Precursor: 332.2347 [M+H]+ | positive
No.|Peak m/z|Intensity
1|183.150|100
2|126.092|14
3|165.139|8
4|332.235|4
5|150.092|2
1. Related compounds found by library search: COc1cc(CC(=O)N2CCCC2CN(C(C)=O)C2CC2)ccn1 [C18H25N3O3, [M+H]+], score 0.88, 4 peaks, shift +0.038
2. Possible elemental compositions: C16H30FN3O3 (+0.9 ppm), C19H29N3O2 (+4.4 ppm), C9H27F2N9O2 (+5.6 ppm), C14H29F4N3O (+8.3 ppm), C12H26FN9O (+9.0 ppm); 13 CHNOPSFCl formulas within 10 ppm
3. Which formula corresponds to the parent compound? C19H29N3O2
4. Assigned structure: CC(=O)N(CC1CCCN1C(=O)c1cc(CC(C)C)c[nH]1)C1CC1
5. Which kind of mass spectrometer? Bruker timsTOF Pro 2
6. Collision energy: 20 eV
